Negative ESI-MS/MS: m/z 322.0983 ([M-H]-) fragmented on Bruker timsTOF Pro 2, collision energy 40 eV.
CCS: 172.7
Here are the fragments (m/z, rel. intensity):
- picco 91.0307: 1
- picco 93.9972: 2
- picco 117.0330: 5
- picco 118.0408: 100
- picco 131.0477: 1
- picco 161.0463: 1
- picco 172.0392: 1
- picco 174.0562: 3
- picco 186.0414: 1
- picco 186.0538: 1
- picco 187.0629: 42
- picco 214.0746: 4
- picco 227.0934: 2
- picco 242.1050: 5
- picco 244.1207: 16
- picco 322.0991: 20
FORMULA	C13H17N5O3S
SMILES	CS(=O)(=O)N1CCCC(NC(=O)c2ccc3nc[nH]c3n2)C1
NAME	N-(1-methanesulfonylpiperidin-3-yl)-3H-imidazo[4,5-b]pyridine-5-carboxamide
